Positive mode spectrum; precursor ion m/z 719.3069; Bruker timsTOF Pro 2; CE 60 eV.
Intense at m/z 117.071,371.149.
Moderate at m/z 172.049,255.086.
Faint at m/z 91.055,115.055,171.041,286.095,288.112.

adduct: [2M+Na]+
formula: C20H20N4O2
smiles: Cn1ccc(-c2cc(C(=O)N(C3CC3)C3CCc4ccccc43)no2)n1
name: N-cyclopropyl-N-(2,3-dihydro-1H-inden-1-yl)-5-(1-methyl-1H-pyrazol-3-yl)-1,2-oxazole-3-carboxamide
